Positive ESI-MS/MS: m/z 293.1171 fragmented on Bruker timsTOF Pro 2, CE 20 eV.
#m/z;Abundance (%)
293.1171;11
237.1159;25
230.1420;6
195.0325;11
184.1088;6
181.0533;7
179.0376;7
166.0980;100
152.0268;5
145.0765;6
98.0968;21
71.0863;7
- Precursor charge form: [M+H]+
- Calc. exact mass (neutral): 292.1091
- Possible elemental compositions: C10H18FN4O3P (-0.8 ppm), C14H17ClN4O (+2.5 ppm), C13H21ClO5 (+7.1 ppm); 39 CHNOPSFCl formulas within 10 ppm
- Which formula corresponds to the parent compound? C14H17ClN4O
- Fragment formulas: 166.0980 C8H12N3O+, 71.0863 C5H11+
- Annotation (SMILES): CC(C)CCn1cc(C(=O)Nc2ccccc2Cl)nn1
- Identify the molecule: N-(2-chlorophenyl)-1-(3-methylbutyl)-1H-1,2,3-triazole-4-carboxamide
